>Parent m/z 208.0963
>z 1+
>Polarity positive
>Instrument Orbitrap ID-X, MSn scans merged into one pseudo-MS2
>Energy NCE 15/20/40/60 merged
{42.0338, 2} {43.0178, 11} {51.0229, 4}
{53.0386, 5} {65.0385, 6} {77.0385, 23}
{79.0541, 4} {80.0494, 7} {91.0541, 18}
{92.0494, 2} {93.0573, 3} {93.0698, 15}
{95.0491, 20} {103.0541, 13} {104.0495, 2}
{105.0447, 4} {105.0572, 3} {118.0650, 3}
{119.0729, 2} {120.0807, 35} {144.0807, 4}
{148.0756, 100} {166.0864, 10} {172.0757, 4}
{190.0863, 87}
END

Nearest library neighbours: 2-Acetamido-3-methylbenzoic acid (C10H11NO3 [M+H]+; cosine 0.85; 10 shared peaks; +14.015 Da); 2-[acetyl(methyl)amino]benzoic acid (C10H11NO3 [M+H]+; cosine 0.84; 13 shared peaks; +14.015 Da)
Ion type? [M+H]+
Provide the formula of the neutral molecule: C11H13NO3
Major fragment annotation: 190.0863 C11H12NO2+, 148.0756 C9H10NO+, 120.0807 C8H10N+, 91.0541 C7H7+, 77.0385 C6H5+
Write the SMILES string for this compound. CC(=O)Nc1c(C)cc(C)cc1C(=O)O
